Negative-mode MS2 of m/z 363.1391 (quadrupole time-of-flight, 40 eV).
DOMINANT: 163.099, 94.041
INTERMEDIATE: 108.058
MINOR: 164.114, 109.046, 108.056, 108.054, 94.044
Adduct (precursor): [M-H]-
Formulas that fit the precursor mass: C16H18F2N6O2 (+1.2 ppm), C11H18F6N6O (+4.8 ppm), C10H21ClN10O3 (-6.3 ppm); 92 CHNOPSFCl formulas within 10 ppm
Assigned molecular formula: C16H18F2N6O2
Give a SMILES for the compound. c1cnc(OCC(F)F)c(NC(=O)N2CCN(c3ncccn3)CC2)c1
State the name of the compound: N-[2-(2,2-difluoroethoxy)pyridin-3-yl]-4-(pyrimidin-2-yl)piperazine-1-carboxamide
